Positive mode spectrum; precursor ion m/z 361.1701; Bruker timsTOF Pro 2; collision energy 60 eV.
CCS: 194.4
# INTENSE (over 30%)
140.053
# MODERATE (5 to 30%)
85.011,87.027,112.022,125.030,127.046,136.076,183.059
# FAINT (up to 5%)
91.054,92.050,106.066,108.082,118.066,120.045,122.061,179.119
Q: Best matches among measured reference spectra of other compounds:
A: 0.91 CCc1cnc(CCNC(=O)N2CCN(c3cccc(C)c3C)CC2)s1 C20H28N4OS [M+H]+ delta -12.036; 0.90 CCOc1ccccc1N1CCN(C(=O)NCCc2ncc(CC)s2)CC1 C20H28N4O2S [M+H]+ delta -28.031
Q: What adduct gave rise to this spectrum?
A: [M+H]+
Q: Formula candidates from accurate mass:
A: C11H24N10S2 (+0.4 ppm), C16H18F2N8 (+1.6 ppm), C18H24N4O2S (+2.3 ppm); 73 CHNOPSFCl formulas within 10 ppm
Q: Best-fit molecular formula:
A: C18H24N4O2S
Q: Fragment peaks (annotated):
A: 140.053 C7H10NS+; 136.076 C8H10NO+; 125.030 C6H7NS+
Q: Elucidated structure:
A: CCc1cnc(CCNC(=O)N2CCN(c3ccccc3O)CC2)s1
